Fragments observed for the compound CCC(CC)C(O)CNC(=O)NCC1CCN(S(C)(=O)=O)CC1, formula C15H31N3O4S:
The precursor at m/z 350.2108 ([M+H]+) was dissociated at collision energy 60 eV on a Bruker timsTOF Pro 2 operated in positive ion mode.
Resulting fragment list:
98.097[100%] (C6H12N+)
176.075[55%] (C7H14NO2S+)
97.089[23%] (C6H11N+)
96.081[20%] (C6H10N+)
69.070[12%] (C5H9+)
85.089[11%] (C5H11N+)
122.028[10%] (C3H8NO2S+)
108.012[9%] (C2H6NO2S+)
Ion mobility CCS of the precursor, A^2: 180.7
